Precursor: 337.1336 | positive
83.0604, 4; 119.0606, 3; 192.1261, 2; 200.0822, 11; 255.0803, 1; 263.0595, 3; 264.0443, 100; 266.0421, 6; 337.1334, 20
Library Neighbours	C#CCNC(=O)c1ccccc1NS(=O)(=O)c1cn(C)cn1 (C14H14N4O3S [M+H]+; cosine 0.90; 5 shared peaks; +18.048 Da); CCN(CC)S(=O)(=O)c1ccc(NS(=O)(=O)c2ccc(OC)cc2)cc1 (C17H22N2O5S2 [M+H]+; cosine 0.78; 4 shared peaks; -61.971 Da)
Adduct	[M+H]+
Formula	C15H20N4O3S
Smiles	CCC(C)NC(=O)c1ccccc1NS(=O)(=O)c1cn(C)cn1
Instrument	Bruker timsTOF Pro 2
Collision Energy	20 eV
Ccs	179.5
